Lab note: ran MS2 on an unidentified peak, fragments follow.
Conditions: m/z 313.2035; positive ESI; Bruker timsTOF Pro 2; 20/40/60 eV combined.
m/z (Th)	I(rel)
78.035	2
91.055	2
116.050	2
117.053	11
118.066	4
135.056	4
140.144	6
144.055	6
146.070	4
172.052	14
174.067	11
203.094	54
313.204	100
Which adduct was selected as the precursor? [M+H]+. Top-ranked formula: C18H24N4O. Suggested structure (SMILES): CN(C(=O)c1ccc(-n2cccn2)nc1)C1CCCCCCC1.
